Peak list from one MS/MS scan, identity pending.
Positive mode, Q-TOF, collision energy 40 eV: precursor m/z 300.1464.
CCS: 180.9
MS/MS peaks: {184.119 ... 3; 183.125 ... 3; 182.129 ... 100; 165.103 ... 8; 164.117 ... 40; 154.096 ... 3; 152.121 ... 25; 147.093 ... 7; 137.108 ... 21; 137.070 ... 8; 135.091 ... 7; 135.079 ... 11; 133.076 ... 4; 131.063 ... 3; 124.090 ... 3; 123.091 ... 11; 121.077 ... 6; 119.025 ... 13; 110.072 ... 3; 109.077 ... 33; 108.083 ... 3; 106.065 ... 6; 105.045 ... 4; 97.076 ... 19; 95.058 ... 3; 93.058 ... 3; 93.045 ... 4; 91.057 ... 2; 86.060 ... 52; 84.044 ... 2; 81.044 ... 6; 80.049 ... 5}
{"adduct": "[M+H]+", "formula": "C15H17N5O2", "smiles": "CCn1cc(C2OCCC2NC(=O)c2cc(C#N)c[nH]2)cn1"}
